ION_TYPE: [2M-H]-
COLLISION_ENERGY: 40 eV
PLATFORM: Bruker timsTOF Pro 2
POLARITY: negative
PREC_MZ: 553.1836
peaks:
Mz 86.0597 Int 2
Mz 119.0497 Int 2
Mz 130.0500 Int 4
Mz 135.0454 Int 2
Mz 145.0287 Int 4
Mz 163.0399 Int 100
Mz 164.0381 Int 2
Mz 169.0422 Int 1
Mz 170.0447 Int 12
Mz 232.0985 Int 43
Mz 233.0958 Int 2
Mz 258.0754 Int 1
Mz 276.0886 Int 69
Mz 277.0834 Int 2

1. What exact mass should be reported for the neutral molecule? 277.0950
2. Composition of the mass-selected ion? C28H29N2O10-
3. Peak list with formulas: 276.0886 C14H14NO5-; 232.0985 C13H14NO3-; 170.0447 C7H8NO4-; 145.0287 C9H5O2-; 130.0500 C5H8NO3-
4. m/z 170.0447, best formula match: C7H8NO4-
5. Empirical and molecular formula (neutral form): C14H15NO5
6. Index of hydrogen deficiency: 8
7. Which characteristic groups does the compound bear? carboxylic acid; amide; benzene ring; morpholine
8. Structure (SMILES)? O=C(O)C1COCCN1C(=O)C1Cc2ccccc2O1
